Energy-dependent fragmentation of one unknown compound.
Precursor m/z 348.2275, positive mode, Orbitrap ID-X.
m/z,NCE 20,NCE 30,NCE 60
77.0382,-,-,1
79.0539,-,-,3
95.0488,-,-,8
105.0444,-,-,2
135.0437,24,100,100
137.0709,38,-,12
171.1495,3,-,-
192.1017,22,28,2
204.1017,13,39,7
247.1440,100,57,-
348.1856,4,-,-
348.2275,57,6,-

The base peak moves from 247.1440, C14H19N2O2+, at the lowest energy to 135.0437, C8H7O2+, at the highest.
Note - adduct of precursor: [M+H]+
For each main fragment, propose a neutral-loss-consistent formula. 247.1440 C14H19N2O2+; 204.1017 C12H14NO2+; 192.1017 C11H14NO2+; 137.0709 C7H9N2O+; 135.0437 C8H7O2+
Give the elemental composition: C19H29N3O3
Resolved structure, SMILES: CCN(CC)C(=O)CN1CCCN(C(=O)c2ccccc2OC)CC1
